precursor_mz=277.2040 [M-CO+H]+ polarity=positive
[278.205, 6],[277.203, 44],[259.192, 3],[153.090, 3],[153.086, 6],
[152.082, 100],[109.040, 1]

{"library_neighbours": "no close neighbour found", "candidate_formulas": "C14H29N2O3P (+0.2 ppm), C16H24N4O2 (+5.6 ppm), C13H25F5N2 (-7.1 ppm), C16H32OS2 (+7.2 ppm), C21H24N2 (-7.6 ppm); 12 CHNOPSFCl formulas within 10 ppm", "formula": "C16H24N4O2", "fragments": "259.192 C15H23N4+, 152.082 C7H10N3O+", "smiles": "Cc1nc(C(=O)N2CCNC(=O)C2CC2CCCCC2)c[nH]1", "name": "3-(cyclohexylmethyl)-4-(2-methyl-1H-imidazole-4-carbonyl)piperazin-2-one", "instrument": "Bruker timsTOF Pro 2", "collision_energy": "20 eV", "ccs": "174.2"}
